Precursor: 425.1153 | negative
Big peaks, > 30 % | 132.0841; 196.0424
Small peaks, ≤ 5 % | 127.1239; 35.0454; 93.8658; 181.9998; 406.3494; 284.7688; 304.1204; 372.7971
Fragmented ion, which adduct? [M-H]-
Candidate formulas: C20H21F3N2O3S (+0.2 ppm), C20H19ClF4N4 (-2.0 ppm), C23H24ClN2O2P (-9.0 ppm); 260 CHNOPSFCl formulas within 10 ppm
Neutral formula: C20H21F3N2O3S
Suggested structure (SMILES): CC(Cc1ccccc1C(F)(F)F)NC(=O)N1CCS(=O)(=O)c2ccccc2C1
Which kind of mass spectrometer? Bruker timsTOF Pro 2
Which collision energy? 20/40/60 eV combined
Collision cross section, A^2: 194.4
